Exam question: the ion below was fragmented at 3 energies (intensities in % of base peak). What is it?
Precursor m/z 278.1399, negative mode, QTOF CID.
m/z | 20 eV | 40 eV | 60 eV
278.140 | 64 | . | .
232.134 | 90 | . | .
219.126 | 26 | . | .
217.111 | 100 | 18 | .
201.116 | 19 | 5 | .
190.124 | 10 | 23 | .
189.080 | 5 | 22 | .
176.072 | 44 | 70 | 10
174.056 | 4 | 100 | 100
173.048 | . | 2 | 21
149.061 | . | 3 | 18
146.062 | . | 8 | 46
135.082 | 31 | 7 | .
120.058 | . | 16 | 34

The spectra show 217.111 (C13H15NO2-) as the strongest signal at low energy, with 174.056 (C10H8NO2-) taking its place at high energy.
{"adduct": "[M-H]-", "fragments": "232.134 C14H18NO2-; 219.126 C13H17NO2-; 217.111 C13H15NO2-; 201.116 C13H15NO-; 190.124 C12H16NO-; 189.080 C11H11NO2-; 176.072 C10H10NO2-; 174.056 C10H8NO2-", "formula": "C15H21NO4", "name": "2-[1-(4-methoxy-3,5-dimethylphenyl)-N-propylformamido]acetic acid", "smiles": "CCCN(CC(=O)O)C(=O)c1cc(C)c(OC)c(C)c1"}
